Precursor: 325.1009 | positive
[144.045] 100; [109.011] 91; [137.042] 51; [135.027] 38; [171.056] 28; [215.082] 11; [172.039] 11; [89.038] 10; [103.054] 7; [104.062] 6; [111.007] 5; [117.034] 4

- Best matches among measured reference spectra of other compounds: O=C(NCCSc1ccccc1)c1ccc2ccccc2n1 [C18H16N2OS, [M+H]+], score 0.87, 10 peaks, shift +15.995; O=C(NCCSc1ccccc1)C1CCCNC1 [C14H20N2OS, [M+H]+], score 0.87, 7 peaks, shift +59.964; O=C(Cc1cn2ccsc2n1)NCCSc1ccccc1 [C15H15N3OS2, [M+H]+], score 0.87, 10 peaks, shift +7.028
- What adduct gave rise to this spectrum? [M+H]+
- Which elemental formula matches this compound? C18H16N2O2S
- Assign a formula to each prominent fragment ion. 171.056 C10H7N2O+, 144.045 C9H6NO+, 137.042 C8H9S+, 135.027 C8H7S+, 109.011 C6H5S+
- Inferred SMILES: O=C(NCCSc1ccccc1)c1cc2ccccc2c(=O)[nH]1
- MS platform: Bruker timsTOF Pro 2
- CE: 40 eV
- CCS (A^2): 174.5
